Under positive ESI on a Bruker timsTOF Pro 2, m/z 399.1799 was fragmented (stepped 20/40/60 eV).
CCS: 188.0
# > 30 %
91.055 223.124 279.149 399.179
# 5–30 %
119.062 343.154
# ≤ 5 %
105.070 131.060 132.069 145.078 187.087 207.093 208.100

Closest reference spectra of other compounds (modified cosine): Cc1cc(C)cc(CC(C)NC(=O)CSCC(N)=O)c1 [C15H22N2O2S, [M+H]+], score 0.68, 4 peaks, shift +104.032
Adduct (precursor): [M+Na]+
Anyone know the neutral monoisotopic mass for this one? 376.1899
Candidate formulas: C22H24N4O2 (+2.0 ppm), C18H32O6S (-3.4 ppm), C13H30ClFN4O5 (+4.8 ppm), C15H29N4O5P (+8.3 ppm), C18H20N10 (+9.1 ppm); 70 CHNOPSFCl formulas within 10 ppm
Top-ranked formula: C22H24N4O2
Functional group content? lactam; aniline nitrogen; benzene ring
Please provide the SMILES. CCc1nc(CN2CC(C)C(=O)N(Cc3ccccc3)c3ccccc32)no1
Name: 1-benzyl-5-[(5-ethyl-1,2,4-oxadiazol-3-yl)methyl]-3-methyl-2,3,4,5-tetrahydro-1H-1,5-benzodiazepin-2-one
